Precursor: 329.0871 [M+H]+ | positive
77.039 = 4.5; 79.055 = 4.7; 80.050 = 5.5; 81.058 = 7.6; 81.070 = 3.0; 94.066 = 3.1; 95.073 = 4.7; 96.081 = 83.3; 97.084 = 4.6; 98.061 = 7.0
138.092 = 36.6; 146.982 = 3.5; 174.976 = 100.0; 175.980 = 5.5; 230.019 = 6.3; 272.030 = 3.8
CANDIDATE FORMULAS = C11H17FO10 (-2.3 ppm), C15H15ClF2N2O2 (+2.5 ppm), C15H12N4O5 (-2.9 ppm), C8H18ClN6O4P (-5.3 ppm), C11H20O9S (-9.1 ppm); 85 CHNOPSFCl formulas within 10 ppm
FORMULA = C15H15ClF2N2O2
DIAGNOSTIC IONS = 77.039 = phenyl
SMILES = C(C)(C)(NC(=O)c1ccc(Cl)c(F)c1F)c1c(C)noc1C
INSTRUMENT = Bruker timsTOF Pro 2
COLLISION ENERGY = 40 eV
CCS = 173.6
